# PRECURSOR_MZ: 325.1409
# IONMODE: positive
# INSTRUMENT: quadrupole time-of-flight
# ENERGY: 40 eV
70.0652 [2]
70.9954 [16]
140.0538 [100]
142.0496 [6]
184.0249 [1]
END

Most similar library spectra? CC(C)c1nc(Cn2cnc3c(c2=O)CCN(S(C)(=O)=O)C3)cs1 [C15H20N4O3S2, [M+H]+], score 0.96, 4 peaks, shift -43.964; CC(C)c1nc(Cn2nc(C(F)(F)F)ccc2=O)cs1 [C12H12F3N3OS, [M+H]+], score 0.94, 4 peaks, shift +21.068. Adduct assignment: [M+H-H2O]+. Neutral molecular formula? C16H26N2O2S2. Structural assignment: CC1CCC(NC(=O)CS(=O)Cc2csc(C(C)C)n2)CC1. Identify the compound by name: N-(4-methylcyclohexyl)-2-{[2-(propan-2-yl)-1,3-thiazol-4-yl]methanesulfinyl}acetamide.
